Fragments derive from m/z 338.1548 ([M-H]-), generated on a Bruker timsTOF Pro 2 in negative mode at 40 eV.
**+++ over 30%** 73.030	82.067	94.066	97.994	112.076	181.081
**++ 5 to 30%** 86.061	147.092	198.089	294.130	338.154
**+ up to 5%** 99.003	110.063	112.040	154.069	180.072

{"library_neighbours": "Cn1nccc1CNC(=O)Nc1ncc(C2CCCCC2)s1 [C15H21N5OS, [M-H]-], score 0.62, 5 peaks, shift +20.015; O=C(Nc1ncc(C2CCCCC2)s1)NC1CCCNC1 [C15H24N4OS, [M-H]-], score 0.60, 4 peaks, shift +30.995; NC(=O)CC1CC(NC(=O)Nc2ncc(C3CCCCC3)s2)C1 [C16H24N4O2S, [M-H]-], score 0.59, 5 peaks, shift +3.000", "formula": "C16H25N3O3S", "fragments": "181.081 C9H13N2S-, 112.076 C6H10NO-, 94.066 C6H8N-, 82.067 C5H8N-, 73.030 C3H5O2-", "smiles": "CC(O)C1CN(C(=O)Nc2ncc(C3CCCCC3)s2)CCO1"}
